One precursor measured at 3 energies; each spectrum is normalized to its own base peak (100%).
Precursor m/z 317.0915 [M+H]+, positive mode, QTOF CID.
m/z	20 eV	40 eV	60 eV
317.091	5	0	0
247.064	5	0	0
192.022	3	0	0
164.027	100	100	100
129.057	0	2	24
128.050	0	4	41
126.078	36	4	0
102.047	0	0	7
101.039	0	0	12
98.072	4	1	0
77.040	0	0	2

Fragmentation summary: 164.027 C9H7ClN+, 129.057 C9H7N+, 128.050 C9H6N+, 126.078 C4H8N5+, 101.039 C8H5+. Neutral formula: C14H13ClN6O. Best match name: 2-(6-chloro-1H-indol-3-yl)-N-[1-(1H-1,2,3,4-tetrazol-5-yl)cyclopropyl]acetamide. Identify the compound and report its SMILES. O=C(Cc1c[nH]c2cc(Cl)ccc12)NC1(c2nnn[nH]2)CC1.
